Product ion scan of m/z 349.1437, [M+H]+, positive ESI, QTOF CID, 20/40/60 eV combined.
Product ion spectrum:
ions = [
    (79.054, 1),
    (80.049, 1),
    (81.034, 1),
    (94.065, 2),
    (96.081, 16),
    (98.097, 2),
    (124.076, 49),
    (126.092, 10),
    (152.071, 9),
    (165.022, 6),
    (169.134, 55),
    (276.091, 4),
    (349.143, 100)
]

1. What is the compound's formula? C17H21ClN4O2
2. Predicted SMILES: CN(C)C(=O)C1CCCN(CC(=O)Nc2ccc(C#N)c(Cl)c2)C1
